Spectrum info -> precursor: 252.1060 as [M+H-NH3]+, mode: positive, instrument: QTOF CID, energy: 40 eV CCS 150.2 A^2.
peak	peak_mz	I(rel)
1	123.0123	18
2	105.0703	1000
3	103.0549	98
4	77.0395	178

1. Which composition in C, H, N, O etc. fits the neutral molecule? C13H20N2O2S
2. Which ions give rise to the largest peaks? 105.0703 C8H9+, 103.0549 C8H7+, 77.0395 C6H5+
3. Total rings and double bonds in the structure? 5
4. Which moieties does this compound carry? primary amine, sulfonamide, benzene ring, pyrrolidine
5. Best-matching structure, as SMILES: Cc1cc(C)ccc1S(=O)(=O)N1CCCC1CN
